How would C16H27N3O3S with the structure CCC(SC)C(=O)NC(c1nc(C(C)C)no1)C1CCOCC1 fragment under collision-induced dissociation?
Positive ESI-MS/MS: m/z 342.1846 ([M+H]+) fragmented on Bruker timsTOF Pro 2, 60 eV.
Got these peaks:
114.092	14
97.066	54
96.081	4
91.038	5
89.042	100
84.081	4
79.055	11
77.039	5
69.070	4
67.054	14
65.039	2
61.011	6
CCS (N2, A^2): 179.3
